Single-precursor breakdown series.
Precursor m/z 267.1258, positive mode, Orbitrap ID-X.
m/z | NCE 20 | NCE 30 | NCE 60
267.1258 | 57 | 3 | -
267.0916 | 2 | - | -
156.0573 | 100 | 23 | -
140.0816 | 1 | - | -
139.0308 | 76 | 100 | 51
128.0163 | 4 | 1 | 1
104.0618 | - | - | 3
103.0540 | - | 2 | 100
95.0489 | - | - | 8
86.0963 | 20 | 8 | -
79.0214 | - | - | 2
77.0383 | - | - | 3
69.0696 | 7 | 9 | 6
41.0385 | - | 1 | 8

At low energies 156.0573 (C8H11ClN+) dominates the spectrum; 103.0540 (C8H7+) does so at high energies.
ADDUCT: [M+H]+
FRAGMENTS: 156.0573 C8H11ClN+, 139.0308 C8H8Cl+, 103.0540 C8H7+, 86.0963 C5H12N+
FORMULA: C14H19ClN2O
SMILES: O=C(NCCc1cccc(Cl)c1)NCC1CCC1
